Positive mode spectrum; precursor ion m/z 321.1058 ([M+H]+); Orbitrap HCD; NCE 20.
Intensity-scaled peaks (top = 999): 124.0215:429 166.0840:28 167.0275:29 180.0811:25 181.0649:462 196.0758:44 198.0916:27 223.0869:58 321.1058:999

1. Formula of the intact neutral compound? C19H16N2OS
2. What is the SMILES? Cc1ccc(C=NNC(=O)c2ccc(-c3ccccc3)cc2)s1
